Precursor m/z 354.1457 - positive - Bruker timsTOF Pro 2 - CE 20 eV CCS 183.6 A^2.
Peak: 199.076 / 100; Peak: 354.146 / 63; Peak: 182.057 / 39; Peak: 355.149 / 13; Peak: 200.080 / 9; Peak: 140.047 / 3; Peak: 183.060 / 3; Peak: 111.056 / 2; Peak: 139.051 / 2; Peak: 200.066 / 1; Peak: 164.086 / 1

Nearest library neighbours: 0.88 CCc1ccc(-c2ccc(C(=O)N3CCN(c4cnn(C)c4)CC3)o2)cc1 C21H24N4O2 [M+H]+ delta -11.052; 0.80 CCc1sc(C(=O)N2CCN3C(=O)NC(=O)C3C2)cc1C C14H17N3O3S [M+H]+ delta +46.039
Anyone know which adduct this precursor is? [M+H]+
Elemental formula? C19H19N3O4
Which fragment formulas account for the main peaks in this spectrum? 199.076 C13H11O2+, 182.057 C7H8N3O3+, 140.047 C5H6N3O2+
Which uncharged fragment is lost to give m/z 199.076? C6H9N3O2
Putative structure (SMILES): O=C(c1c(-c2ccccc2)oc(C)c1C)N1CCN2C(=O)NC(=O)C2C1
